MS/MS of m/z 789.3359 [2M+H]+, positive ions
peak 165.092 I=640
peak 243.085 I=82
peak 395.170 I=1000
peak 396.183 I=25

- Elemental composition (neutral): C21H22N4O4
- Deduced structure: CCOc1cc(CNC(=O)c2cc(C(N)=O)n(-c3ccccc3)n2)ccc1OC
- Which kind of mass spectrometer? Bruker timsTOF Pro 2
- Which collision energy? 20 eV
- Collision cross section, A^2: 275.6
